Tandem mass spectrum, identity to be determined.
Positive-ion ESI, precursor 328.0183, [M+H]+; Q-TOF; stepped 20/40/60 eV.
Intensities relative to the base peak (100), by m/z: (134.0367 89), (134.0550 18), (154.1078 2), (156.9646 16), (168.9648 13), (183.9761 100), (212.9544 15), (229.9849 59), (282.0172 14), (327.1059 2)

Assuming [M+H]+, what neutral mass results? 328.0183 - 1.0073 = 327.0110 Da.
Allowing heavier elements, C13H14BrNO4 fits at +1.2 ppm (RDBE 7).
With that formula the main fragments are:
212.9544 C8H6BrO2+, loss of C5H9NO2
183.9761 C7H7BrN+, loss of C6H8O4
168.9648 C7H6Br+, loss of C6H9NO4
156.9646 C6H6Br+, loss of C7H9NO4
134.0367 C8H6O2+, loss of C5H9BrNO2
Assign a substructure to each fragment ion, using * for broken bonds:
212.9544 *C(C(=O)O)c1ccccc1Br
183.9761 *NC(*)c1ccccc1Br
168.9648 *C(*)c1ccccc1Br
156.9646 *c1ccccc1Br
The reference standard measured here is 2-(2-bromophenyl)-2-[(oxolan-3-yl)formamido]acetic acid, C13H14BrNO4, O=C(NC(C(=O)O)c1ccccc1Br)C1CCOC1.
